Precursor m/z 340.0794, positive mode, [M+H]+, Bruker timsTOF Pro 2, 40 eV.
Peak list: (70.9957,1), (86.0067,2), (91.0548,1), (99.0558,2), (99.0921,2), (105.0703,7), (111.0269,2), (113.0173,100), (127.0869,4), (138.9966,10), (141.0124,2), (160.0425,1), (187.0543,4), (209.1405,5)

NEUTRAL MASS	339.0711
FORMULA	C14H17N3O3S2
FRAGMENTS	187.0543 C7H11N2O2S+; 138.9966 C5H3N2OS+; 113.0173 C4H5N2S+
SMILES	CCOC(=O)Cc1csc(NC(=O)NCCc2cccs2)n1
NAME	ethyl 2-[2-({[2-(thiophen-2-yl)ethyl]carbamoyl}amino)-1,3-thiazol-4-yl]acetate
